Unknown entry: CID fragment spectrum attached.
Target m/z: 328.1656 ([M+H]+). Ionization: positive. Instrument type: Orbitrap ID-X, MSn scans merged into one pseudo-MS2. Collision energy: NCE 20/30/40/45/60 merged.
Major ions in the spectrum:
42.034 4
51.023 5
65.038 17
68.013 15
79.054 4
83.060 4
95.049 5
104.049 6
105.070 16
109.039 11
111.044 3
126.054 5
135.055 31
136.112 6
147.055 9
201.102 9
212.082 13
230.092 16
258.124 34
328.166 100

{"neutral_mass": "327.1583", "fragments": "258.124 C14H16N3O2+, 201.102 C12H13N2O+, 147.055 C8H7N2O+, 135.055 C7H7N2O+, 105.070 C8H9+, 104.049 C7H6N+, 68.013 C3H2NO+, 65.038 C5H5+", "formula": "C18H21N3O3", "rdbe": "10", "smiles": "CN1CC2(CC3CCC(C2)N3c2nc3ccccc3o2)OCC1=O"}
